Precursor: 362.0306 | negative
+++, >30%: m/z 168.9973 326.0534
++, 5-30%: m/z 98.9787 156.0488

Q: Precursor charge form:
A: [M+Cl]-
Q: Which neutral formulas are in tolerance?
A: C8H14ClF4N3O4 (+0.9 ppm), C14H15ClFN3OS (+1.1 ppm), C17H14ClN3S (+4.6 ppm); 39 CHNOPSFCl formulas within 5 ppm
Q: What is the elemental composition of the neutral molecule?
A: C14H15ClFN3OS
Q: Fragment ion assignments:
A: 326.0534 C14H14ClFN3OS-
Q: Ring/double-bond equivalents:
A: 8
Q: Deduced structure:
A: CC(C)(C)C(=O)c1sc(Nc2ccc(F)c(Cl)c2)nc1N
Q: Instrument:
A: Orbitrap ID-X, MSn scans merged into one pseudo-MS2
Q: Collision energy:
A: NCE 20/30/40/60 merged
